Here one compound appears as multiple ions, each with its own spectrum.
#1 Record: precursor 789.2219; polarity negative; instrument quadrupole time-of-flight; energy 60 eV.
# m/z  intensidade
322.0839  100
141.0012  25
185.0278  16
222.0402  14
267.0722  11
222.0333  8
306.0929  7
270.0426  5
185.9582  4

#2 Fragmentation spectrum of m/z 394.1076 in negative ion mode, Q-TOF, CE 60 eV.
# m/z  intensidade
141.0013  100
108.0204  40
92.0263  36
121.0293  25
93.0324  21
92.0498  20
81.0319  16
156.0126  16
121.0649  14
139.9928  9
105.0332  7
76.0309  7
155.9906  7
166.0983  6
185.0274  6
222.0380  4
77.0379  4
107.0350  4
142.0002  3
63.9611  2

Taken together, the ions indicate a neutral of 395.1146 from 789.2219 as [2M-H]-; 395.1149 from 394.1076 as [M-H]-.
- Molecular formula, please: C17H21N3O6S
- Main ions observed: from the [M-H]- precursor, 156.0126 C6H6NO2S-, 141.0013 C6H5O2S-, 121.0293 C7H5O2-, 92.0498 C6H6N-, 92.0263 C4H2N3-
- SMILES: CCOc1ccc(S(=O)(=O)Nc2ccn(C3CCOCC3)n2)cc1C(=O)O
- Exam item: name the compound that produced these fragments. 2-ethoxy-5-{[1-(oxan-4-yl)-1H-pyrazol-3-yl]sulfamoyl}benzoic acid
